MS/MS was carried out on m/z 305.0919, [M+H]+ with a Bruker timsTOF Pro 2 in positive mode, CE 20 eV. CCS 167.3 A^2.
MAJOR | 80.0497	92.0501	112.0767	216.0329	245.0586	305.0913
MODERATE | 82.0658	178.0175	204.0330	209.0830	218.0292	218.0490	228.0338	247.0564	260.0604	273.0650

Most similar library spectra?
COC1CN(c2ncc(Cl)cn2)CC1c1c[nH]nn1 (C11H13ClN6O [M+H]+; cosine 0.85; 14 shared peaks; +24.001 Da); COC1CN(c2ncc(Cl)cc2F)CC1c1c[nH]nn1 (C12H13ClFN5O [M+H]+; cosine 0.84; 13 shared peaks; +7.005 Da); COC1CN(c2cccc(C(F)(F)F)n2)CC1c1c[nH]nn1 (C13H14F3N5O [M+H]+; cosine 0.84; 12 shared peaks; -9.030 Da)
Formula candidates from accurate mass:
C10H16N4O5S (+1.6 ppm), C13H13ClN6O (+2.3 ppm), C11H23ClFO2PS (+5.7 ppm), C10H19ClF2N2O2S (+7.4 ppm); 65 CHNOPSFCl formulas within 10 ppm
Formula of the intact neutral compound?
C13H13ClN6O
Composition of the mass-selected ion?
C13H14ClN6O+
Tentative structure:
COC1CN(c2ncc(C#N)cc2Cl)CC1c1c[nH]nn1
